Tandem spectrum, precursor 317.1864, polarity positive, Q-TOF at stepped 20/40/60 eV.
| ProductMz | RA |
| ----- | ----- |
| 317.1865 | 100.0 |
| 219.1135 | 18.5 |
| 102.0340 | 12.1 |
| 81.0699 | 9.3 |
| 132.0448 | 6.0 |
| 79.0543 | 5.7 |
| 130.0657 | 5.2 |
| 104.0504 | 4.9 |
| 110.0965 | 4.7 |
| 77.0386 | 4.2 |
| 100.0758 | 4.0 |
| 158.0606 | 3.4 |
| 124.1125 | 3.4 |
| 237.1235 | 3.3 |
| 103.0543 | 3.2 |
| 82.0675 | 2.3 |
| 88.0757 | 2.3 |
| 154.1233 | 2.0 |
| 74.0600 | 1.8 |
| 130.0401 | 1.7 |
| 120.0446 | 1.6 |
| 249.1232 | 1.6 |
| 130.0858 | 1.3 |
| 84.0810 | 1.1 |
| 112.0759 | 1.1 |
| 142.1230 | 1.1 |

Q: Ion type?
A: [M+H]+
Q: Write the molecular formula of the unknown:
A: C18H24N2O3
Q: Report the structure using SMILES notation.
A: N#Cc1ccc(OCC(O)CN2CCOCC3(CCC3)C2)cc1
